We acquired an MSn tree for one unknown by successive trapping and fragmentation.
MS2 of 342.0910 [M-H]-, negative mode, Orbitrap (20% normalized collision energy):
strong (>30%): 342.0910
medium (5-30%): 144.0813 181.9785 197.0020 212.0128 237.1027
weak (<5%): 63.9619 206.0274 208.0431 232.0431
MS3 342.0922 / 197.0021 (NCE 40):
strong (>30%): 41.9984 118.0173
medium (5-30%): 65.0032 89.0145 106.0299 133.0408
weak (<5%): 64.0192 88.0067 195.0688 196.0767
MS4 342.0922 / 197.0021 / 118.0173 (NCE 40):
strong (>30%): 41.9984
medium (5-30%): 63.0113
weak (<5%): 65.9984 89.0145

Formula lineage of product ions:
C17H16N3O3S-, minus C10H11N gives C7H5N2O3S-, minus CH3O2S gives C6H2N2O-
Molecular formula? C17H17N3O3S
Annotated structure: c1nc2onc(C)c2cc1S(=O)(=O)NC1CCc2cc(C)ccc21
